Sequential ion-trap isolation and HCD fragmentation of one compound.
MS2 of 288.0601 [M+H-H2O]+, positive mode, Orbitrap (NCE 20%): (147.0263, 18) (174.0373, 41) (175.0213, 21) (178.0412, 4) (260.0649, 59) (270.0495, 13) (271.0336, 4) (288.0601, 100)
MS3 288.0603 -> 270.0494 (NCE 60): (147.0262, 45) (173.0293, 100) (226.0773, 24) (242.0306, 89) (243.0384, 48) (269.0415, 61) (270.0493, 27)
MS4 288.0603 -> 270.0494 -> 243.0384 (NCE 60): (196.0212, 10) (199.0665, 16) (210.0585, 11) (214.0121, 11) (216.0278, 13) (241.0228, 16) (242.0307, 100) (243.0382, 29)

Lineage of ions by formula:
C14H11FN3OS+ -(H2O)-> C14H9FN3S+ -(CHN)-> C13H8FN2S+
Formula: C14H12FN3O2S
Structure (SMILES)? Fc1cnc(NCC(O)(c2ccoc2)c2cccs2)nc1
